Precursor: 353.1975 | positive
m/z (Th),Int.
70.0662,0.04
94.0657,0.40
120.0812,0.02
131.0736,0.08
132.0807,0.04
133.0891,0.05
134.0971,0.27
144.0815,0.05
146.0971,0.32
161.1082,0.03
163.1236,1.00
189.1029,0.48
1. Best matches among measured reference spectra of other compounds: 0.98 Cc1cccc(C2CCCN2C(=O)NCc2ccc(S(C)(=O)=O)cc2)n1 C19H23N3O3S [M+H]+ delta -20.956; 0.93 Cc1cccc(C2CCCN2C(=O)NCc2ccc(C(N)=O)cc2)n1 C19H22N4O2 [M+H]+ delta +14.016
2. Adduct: [M+H]+
3. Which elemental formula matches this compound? C20H24N4O2
4. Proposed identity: N-[2-(3-carbamoylphenyl)ethyl]-2-(6-methylpyridin-2-yl)pyrrolidine-1-carboxamide
5. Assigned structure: Cc1cccc(C2CCCN2C(=O)NCCc2cccc(C(N)=O)c2)n1
6. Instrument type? Bruker timsTOF Pro 2
7. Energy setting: 40 eV
8. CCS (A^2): 175.8
